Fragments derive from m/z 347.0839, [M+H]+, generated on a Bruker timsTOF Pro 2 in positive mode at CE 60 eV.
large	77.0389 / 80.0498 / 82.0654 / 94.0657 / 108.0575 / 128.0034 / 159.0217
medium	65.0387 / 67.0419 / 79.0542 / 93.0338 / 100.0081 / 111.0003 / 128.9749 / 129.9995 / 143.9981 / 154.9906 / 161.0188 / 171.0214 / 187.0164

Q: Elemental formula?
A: C14H19ClN2O4S
Q: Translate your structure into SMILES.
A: COc1cc(Cl)c(S(=O)(=O)N2CC3CNCC3C2)cc1OC
